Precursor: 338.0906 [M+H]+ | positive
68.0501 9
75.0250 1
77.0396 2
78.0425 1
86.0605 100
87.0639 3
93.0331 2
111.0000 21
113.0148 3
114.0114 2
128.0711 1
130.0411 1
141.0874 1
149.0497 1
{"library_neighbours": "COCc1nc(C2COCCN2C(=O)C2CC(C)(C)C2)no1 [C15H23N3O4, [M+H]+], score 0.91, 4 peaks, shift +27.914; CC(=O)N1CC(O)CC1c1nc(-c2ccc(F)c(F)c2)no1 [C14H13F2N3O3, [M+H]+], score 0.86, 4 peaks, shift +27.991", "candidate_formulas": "C15H16ClN3O4 (+1.2 ppm), C15H16ClF4NO (-6.9 ppm), C12H16FNO9 (+7.2 ppm); 84 CHNOPSFCl formulas within 10 ppm", "formula": "C15H16ClN3O4", "smiles": "CC(=O)N1CC(O)CC1c1nc(COc2ccc(Cl)cc2)no1", "name": "1-[(2R,4S)-2-{3-[(4-chlorophenoxy)methyl]-1,2,4-oxadiazol-5-yl}-4-hydroxypyrrolidin-1-yl]ethan-1-one", "instrument": "Bruker timsTOF Pro 2", "collision_energy": "60 eV", "ccs": "243.7"}
